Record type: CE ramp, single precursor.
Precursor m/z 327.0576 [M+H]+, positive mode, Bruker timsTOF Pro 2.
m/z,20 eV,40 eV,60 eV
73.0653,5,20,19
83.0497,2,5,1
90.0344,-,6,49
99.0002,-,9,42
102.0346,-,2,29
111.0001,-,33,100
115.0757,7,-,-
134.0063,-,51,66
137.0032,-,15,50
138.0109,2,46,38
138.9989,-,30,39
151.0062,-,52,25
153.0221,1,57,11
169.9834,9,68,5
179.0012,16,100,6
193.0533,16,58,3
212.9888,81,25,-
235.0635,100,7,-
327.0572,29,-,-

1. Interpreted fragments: 212.9888 C8H6ClN2OS+; 179.0012 C8H4ClN2O+; 153.0221 C7H6ClN2+; 151.0062 C7H4ClN2+; 111.0001 C6H4Cl+; 73.0653 C4H9O+
2. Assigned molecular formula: C14H15ClN2O3S
3. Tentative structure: COC(=O)C(Sc1nnc(-c2ccccc2Cl)o1)C(C)C
